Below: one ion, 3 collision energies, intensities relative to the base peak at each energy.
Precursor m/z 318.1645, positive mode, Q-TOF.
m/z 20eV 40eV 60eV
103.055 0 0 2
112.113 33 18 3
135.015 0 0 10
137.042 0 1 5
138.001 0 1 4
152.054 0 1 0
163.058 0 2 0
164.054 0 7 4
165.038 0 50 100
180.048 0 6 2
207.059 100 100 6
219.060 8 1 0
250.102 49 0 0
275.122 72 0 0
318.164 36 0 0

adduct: [M+H]+
fragments: 275.122 C15H19N2OS+, 250.102 C12H16N3OS+, 207.059 C10H11N2OS+, 112.113 C7H14N+
formula: C17H23N3OS
smiles: n1nc(-c2cc3c(s2)CCCC3)oc1CN(C)C(C)C1CC1
